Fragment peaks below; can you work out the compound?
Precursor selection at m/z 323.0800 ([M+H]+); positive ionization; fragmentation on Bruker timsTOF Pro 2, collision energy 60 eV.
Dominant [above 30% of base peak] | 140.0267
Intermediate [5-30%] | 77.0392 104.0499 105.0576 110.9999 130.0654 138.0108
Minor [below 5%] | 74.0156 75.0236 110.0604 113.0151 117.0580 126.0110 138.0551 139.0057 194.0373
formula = C15H15ClN2O4
smiles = C1(NC(=O)C2CC(=O)N(c3ccc(Cl)cc3)C2)(C(=O)O)CC1
